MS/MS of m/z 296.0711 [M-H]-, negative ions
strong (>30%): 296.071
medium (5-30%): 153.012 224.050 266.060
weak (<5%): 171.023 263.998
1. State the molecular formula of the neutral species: C12H15N3O4S
2. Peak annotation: 266.060 C11H12N3O3S-, 224.050 C9H10N3O2S-, 153.012 C6H5N2OS-
3. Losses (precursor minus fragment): CH2O (formaldehyde) to 266.060
4. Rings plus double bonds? 7
5. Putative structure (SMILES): CC(=O)N1CC(C(=O)Nc2ncc(C3(O)COC3)s2)C1
6. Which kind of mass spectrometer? Orbitrap ID-X
7. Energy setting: NCE 20%
